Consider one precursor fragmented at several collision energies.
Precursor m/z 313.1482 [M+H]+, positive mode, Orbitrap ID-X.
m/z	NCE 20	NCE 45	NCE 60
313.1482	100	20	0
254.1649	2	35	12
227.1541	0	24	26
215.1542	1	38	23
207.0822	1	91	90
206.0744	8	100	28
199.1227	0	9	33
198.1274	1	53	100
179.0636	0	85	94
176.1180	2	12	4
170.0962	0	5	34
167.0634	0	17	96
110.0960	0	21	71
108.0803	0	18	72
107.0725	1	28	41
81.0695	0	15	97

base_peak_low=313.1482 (C17H21N4S+); base_peak_high=198.1274 (C14H16N+)
Peak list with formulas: 254.1649 C16H20N3+, 227.1541 C15H19N2+, 215.1542 C14H19N2+, 207.0822 C10H13N3S+, 206.0744 C10H12N3S+, 199.1227 C13H15N2+, 198.1274 C14H16N+, 179.0636 C9H11N2S+. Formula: C17H20N4S. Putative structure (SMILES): Cc1cccc(NC2=NC(=S)N(CC#N)C23CCCCC3)c1. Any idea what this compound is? {4-[(3-methylphenyl)imino]-2-thioxo-1,3-diazaspiro[4.5]dec-1-yl}acetonitrile.
